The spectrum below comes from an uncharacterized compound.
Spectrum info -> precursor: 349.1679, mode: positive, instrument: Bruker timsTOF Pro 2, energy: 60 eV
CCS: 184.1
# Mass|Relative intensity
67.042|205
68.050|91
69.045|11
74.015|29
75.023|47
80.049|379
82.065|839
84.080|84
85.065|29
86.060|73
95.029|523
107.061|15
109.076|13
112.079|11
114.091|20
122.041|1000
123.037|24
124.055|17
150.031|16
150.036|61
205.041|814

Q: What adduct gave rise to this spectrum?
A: [M+H]+
Q: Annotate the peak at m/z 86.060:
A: C4H8NO+
Q: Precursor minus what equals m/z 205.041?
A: C7H16N2O
Q: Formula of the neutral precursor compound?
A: C17H21FN4O3
Q: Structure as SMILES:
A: CON1CCC(N(C)C(=O)c2nn(-c3ccc(F)cc3)cc2O)CC1
